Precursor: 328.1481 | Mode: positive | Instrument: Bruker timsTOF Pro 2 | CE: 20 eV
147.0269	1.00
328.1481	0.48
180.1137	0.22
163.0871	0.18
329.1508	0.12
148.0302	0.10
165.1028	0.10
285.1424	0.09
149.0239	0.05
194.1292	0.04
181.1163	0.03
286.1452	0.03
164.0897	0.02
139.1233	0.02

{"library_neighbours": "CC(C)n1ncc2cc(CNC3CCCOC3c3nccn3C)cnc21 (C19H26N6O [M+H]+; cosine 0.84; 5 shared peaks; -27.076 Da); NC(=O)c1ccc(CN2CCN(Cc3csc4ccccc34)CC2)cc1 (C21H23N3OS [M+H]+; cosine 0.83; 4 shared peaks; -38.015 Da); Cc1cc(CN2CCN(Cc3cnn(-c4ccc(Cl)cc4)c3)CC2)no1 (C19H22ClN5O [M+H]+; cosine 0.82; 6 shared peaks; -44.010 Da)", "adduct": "[M+H]+", "formula": "C18H21N3OS", "precursor_ion": "C18H22N3OS+", "fragments": "194.1292 C10H16N3O+, 180.1137 C9H14N3O+, 165.1028 C9H13N2O+, 163.0871 C9H11N2O+, 147.0269 C9H7S+", "smiles": "O=C(NCc1csc2ccccc12)N1CCC(N2CC=CC2)C1"}
